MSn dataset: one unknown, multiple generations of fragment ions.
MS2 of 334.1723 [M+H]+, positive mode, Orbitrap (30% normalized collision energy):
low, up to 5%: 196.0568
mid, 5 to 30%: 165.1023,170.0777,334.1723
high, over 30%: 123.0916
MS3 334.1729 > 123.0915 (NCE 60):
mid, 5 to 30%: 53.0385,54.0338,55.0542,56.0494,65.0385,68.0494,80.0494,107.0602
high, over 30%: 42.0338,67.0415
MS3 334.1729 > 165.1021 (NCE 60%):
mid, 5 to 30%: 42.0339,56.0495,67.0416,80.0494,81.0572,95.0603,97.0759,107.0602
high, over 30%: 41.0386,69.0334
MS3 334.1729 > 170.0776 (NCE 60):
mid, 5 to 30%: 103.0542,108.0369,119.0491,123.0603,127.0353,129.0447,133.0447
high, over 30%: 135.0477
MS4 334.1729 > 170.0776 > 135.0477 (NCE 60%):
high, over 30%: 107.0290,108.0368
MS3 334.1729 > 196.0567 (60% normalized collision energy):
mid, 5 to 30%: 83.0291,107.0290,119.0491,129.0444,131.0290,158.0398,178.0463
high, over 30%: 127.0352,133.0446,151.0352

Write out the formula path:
C18H22F2N3O+ -(C11H11F2NO)-> C7H11N2+
C18H22F2N3O+ -(C9H9F2N)-> C9H13N2O+
C18H22F2N3O+ -(C9H12N2O)-> C9H10F2N+ -(CH4F)-> C8H6FN+
C18H22F2N3O+ -(C8H14N2)-> C10H8F2NO+
1. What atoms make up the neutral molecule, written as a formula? C18H21F2N3O
2. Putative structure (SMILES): Cc1n[nH]c(C)c1C(C)CC(=O)N1CCc2c(F)ccc(F)c2C1
